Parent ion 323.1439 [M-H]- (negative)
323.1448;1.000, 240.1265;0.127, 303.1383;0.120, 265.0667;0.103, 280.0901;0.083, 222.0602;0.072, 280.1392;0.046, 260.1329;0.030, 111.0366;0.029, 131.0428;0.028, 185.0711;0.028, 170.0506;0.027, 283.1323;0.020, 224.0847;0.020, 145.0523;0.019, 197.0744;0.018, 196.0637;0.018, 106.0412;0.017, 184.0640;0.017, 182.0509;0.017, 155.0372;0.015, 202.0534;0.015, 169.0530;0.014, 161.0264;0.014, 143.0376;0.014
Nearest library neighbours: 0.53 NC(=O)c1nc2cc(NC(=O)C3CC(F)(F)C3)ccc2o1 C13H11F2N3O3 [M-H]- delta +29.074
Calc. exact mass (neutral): 324.1510
Possible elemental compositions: C14H18F2N6O (+0.5 ppm), C21H21FO2 (-4.3 ppm), C12H20N8OS (+9.6 ppm); 40 CHNOPSFCl formulas within 10 ppm
Which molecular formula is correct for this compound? C14H18F2N6O
Identify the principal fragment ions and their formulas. 303.1383 C14H16FN6O-; 280.1392 C13H16F2N5-; 280.0901 C11H10F2N6O-; 265.0667 C10H7F2N6O-; 222.0602 C9H6F2N5-
Neutral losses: FH (hydrogen fluoride) to 303.1383; CHNO (isocyanic acid) to 280.1392
Proposed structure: Cc1cc(C(F)F)n(-c2cc(NC(C(N)=O)C(C)C)ncn2)n1
Compound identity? 2-({6-[5-(difluoromethyl)-3-methyl-1H-pyrazol-1-yl]pyrimidin-4-yl}amino)-3-methylbutanamide
Instrument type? Bruker timsTOF Pro 2
Which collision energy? stepped 20/40/60 eV
Collision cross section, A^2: 178.8
